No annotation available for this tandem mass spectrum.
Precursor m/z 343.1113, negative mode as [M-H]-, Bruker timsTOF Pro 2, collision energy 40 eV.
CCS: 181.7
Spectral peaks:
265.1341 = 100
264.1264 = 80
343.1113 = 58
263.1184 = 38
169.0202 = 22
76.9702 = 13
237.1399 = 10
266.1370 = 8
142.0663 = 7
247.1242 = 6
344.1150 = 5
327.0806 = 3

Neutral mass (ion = [M-H]-): 343.1113 + 1.0073 = 344.1186 Da.
Of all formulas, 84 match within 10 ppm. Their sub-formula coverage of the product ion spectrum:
C18H20N2O3S -2.6 ppm, 96%
C9H22FN6O3PS -2.9 ppm, 96%
C10H22ClFN6O2S -3.4 ppm, 80%
C12H25ClN2O5S +3.8 ppm, 92%
C11H25N2O6PS +4.3 ppm, 94%
Parsimony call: C18H20N2O3S (-2.6 ppm, RDBE 10) beats C9H22FN6O3PS, which covers the fragments equally but needs more heteroatom kinds.
Explained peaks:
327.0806 C17H15N2O3S-, loss of CH4
265.1341 C17H17N2O-, loss of CH2O2S
264.1264 C17H16N2O-, loss of CH3O2S
263.1184 C17H15N2O-, loss of CH4O2S
247.1242 C17H15N2-, loss of CH4O3S
237.1399 C16H17N2-, loss of C2H2O3S
169.0202 C7H7NO2S-, loss of C11H12NO
142.0663 C10H8N-, loss of C8H11NO3S
76.9702 CHO2S-, loss of C17H18N2O
All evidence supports C18H20N2O3S with the connectivity CC1CCN(C(=O)c2cccc(NS(C)(=O)=O)c2)c2ccccc21.
